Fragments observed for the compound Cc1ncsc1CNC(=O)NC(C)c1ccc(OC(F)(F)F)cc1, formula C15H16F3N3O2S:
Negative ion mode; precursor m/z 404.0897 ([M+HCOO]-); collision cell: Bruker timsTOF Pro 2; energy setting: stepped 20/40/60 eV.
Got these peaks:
358.085 100 C15H15F3N3O2S-
127.034 18 C5H7N2S-
98.007 10 C4H4NS-
84.990 10 CF3O-
230.044 6 C10H7F3NO2-
259.070 6 C11H10F3N2O2-
70.996 4
126.002 4 C5H4NOS-
161.022 4 C7H4F3O-
